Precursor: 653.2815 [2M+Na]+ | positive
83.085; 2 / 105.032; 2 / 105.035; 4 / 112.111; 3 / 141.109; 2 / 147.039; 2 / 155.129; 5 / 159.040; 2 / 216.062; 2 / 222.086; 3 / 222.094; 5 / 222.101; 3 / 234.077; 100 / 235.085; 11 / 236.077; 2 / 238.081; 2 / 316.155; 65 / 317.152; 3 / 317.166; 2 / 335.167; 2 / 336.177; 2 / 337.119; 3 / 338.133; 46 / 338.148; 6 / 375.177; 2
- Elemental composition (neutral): C18H21NO4
- Which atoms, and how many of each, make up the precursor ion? C36H42N2NaO8+
- How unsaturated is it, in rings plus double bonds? 9
- Structure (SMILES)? CN(C(=O)COc1ccc2ccc(=O)oc2c1)C1CCCCC1
- Instrument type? Bruker timsTOF Pro 2
- Collision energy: 60 eV
- CCS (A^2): 245.8
